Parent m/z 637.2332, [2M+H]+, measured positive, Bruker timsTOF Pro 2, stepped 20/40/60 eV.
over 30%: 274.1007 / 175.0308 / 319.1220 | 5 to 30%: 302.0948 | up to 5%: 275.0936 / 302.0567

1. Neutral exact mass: 318.1128
2. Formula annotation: C15H15FN4O3
3. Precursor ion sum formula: C30H31F2N8O6+
4. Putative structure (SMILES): COC1CC(C(N)=O)N(C(=O)c2cc3nccnc3cc2F)C1
